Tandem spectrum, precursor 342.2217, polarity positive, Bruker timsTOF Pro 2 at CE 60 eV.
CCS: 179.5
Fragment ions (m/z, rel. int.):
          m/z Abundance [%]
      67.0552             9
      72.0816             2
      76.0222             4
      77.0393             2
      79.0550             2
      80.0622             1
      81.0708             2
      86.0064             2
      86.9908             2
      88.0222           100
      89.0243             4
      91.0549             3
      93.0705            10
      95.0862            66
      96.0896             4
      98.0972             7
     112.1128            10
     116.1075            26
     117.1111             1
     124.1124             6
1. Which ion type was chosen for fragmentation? [M+H]+
2. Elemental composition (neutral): C17H31N3O2S
3. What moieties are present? amide; secondary amine; tertiary amine; thioether; morpholine
4. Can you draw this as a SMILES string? C(=O)(NCC1(N2CCOC(C)(C)C2)CCCCC1)C1CSCN1
